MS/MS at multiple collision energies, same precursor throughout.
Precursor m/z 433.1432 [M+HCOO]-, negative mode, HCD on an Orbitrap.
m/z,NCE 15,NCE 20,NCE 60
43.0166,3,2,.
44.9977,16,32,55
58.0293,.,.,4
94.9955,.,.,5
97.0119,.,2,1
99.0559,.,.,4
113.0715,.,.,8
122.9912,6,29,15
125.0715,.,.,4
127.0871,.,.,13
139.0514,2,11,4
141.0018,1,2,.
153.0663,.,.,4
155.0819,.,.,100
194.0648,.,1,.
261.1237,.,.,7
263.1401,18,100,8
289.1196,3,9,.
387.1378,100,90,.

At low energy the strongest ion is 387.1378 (C20H23N2O4S-), but at high energy 155.0819 (C7H11N2O2-) outgrows it.
FORMULA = C20H24N2O4S
SMILES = COc1ccc(C(O)CNC(=O)C2CCCN2C(=O)Cc2cccs2)cc1
